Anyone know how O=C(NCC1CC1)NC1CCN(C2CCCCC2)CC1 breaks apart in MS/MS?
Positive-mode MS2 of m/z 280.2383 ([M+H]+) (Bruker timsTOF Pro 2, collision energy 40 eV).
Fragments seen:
166.1601[999] (C11H20N+),84.0824[744] (C5H10N+),127.0874[342] (C6H11N2O+),209.1660[255] (C12H21N2O+),83.0868[153] (C6H11+),183.1860[72] (C11H23N2+),181.1340[53] (C10H17N2O+),101.1080[51] (C5H13N2+),82.0664[34] (C5H8N+),280.2387[25] (C16H30N3O+)
